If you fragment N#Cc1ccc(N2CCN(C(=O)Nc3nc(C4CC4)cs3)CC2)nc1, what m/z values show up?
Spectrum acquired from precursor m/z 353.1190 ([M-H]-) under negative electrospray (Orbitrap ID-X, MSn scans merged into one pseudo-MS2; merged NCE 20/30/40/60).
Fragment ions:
40.0191 3 C2H2N-
50.0035 14 C3N-
91.0302 13 C5H3N2-
103.0301 3 C6H3N2-
105.0458 9 C6H5N2-
118.0411 60 C6H4N3-
131.0489 14 C7H5N3-
132.0567 5 C7H6N3-
139.0331 31 C6H7N2S-
158.0724 2 C9H8N3-
187.0986 100 C10H11N4-
353.1186 26 C17H17N6OS-
